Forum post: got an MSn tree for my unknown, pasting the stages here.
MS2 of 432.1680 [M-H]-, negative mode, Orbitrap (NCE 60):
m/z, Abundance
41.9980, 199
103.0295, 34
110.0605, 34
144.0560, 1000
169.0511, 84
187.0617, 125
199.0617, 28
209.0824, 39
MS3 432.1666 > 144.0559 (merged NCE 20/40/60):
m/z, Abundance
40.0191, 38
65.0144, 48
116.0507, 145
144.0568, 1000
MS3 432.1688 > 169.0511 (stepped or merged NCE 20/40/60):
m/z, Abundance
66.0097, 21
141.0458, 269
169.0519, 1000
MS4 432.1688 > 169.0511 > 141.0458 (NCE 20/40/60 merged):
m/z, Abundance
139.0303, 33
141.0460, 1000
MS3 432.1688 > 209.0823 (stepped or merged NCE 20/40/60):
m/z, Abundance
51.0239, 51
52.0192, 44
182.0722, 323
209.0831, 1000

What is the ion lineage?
C23H22N5O4- -(C15H16N2O4)-> C8H6N3-
formula	C23H23N5O4
smiles	O=C(NCc1ccc2c(c1)OCO2)C1CCCN(C(=O)c2cc(-c3ccncc3)n[nH]2)C1
name	N-[(2H-1,3-BENZODIOXOL-5-YL)METHYL]-1-[5-(PYRIDIN-4-YL)-1H-PYRAZOLE-3-CARBONYL]PIPERIDINE-3-CARBOXAMIDE
